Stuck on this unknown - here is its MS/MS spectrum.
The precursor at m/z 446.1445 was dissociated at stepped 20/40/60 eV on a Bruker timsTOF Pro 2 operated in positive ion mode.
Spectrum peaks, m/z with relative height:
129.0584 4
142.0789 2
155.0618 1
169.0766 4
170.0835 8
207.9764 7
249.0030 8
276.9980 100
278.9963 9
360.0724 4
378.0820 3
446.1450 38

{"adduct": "[M+H]+", "formula": "C22H28BrN3O2", "smiles": "Cc1nn(-c2ccc(C(=O)N3CCC(OC4CCCC4)CC3)cc2)c(C)c1Br"}
